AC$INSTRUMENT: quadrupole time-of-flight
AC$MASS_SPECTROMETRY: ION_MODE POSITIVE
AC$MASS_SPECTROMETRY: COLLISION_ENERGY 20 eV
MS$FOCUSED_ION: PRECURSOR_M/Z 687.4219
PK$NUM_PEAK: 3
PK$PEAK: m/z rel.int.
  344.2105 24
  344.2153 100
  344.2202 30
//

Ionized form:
[2M+H]+
exact_mass_neutral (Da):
343.2060
Formula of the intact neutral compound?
C20H26FN3O
Ion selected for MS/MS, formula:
C40H53F2N6O2+
